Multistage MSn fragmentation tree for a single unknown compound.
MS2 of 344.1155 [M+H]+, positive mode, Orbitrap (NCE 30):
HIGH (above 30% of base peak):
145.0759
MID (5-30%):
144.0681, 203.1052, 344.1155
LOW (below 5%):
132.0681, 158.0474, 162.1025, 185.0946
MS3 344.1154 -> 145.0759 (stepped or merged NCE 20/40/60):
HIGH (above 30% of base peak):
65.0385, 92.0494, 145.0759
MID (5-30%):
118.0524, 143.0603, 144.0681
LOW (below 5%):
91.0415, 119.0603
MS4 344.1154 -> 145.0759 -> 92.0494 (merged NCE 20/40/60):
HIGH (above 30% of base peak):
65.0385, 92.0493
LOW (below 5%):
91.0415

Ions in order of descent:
C18H19ClN3O2+ -(C9H10ClNO2)-> C9H9N2+ -(C3H3N)-> C6H6N+
{"formula": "C18H18ClN3O2", "smiles": "Cc1cc(Cl)ccc1OCC(=O)NCCc1nc2ccccc2[nH]1", "name": "N-[2-(1H-benzimidazol-2-yl)ethyl]-2-(4-chloro-2-methylphenoxy)acetamide"}
